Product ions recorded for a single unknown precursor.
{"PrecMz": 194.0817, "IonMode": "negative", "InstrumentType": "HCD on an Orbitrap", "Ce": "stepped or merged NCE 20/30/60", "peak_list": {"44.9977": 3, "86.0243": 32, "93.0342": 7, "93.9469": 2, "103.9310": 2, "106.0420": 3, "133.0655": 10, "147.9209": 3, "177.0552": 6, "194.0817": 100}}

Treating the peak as [M-H]- leaves a neutral of 194.0817 + 1.0073 = 195.0890 Da.
Within 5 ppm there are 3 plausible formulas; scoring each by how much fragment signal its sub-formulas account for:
C5H14ClN5O +1.5 ppm, 0%
C8H15F2NS -1.8 ppm, 8%
C10H13NO3 -2.9 ppm, 89%
Evidence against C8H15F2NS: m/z 86.0243 is matched only by C3H4NO2- from C10H13NO3.
Assigned: C10H13NO3; ppm error -2.9; rings + double bonds 5.
The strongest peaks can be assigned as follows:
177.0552 C10H9O3-, loss of ammonia (H3N)
133.0655 C9H9O-, loss of CH3NO2
106.0420 C7H6O-, loss of C3H6NO2
93.0342 C6H5O-, loss of C4H7NO2
86.0243 C3H4NO2-, loss of C7H8O
44.9977 CHO2-, loss of C9H11NO
Fragment-to-structure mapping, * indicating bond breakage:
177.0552 *C(C)(Cc1ccc(O)cc1)C(=O)O
133.0655 *C(*)(C)Cc1ccc(O)cc1
106.0420 *Cc1ccc(O)cc1
93.0342 *c1ccc(O)cc1
What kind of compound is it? Phenylpropanoids and polyketides / Phenylpropanoic acids
On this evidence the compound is Metyrosine (C10H13NO3), SMILES Oc1ccc(CC(C)(N)C(=O)O)cc1.
